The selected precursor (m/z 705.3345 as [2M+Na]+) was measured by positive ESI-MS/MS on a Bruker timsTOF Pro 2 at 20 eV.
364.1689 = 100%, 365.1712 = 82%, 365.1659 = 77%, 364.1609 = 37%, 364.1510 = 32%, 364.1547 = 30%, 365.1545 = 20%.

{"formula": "C17H22F3N3O", "fragments": "364.1609 C17H22F3N3NaO+"}
